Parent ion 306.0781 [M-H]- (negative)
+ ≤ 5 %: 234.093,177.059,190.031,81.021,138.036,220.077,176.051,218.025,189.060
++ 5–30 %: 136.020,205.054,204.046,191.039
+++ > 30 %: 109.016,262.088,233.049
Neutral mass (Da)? 307.0856
Possible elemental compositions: C15H14FNO5 (-0.7 ppm), C8H20ClFN3O4P (-3.3 ppm), C13H19F2NOS2 (-7.3 ppm), C11H10FN7O3 (+8.0 ppm); 50 CHNOPSFCl formulas within 10 ppm
Which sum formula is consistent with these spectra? C15H14FNO5
Unsaturation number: 9
Tentative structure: CCOc1ccc(CNC(=O)c2ccc(C(=O)O)o2)cc1F
Instrument: Bruker timsTOF Pro 2
CE: 20/40/60 eV combined
Collision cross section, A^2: 194.6
